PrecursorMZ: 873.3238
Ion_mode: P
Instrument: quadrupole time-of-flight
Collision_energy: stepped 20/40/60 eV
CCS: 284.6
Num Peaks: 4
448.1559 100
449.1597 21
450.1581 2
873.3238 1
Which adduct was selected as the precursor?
[2M+Na]+
Give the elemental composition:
C24H27NO4S
Fragment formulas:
448.1559 C24H27NNaO4S+
